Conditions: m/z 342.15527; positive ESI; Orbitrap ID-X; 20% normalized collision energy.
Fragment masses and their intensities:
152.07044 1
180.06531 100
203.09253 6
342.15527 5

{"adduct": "[M+H]+", "neutral_mass": "341.1488", "formula": "C17H19N5O3", "precursor_ion": "C17H20N5O3+", "groups": "amide, methoxy, pyridine", "smiles": "COc1cn(CC(=O)NCCc2nnc3ccccn23)c(C)cc1=O"}
